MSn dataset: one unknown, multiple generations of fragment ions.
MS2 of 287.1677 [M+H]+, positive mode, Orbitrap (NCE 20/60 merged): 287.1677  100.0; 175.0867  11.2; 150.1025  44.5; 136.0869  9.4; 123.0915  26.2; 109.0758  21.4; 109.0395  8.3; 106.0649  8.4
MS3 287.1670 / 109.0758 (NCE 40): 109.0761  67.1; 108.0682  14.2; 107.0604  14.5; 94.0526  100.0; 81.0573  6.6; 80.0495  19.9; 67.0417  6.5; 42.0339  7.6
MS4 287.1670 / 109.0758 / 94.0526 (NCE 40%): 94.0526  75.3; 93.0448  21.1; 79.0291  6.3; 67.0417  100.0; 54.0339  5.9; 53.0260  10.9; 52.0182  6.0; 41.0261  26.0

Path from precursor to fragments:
C13H21F2N4O+, minus C7H12F2N2O gives C6H9N2+, minus CH3 gives C5H6N2+
Write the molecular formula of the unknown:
C13H20F2N4O
Propose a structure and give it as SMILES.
CCc1cc(N2CCN(CC(F)(F)CO)CC2)ncn1
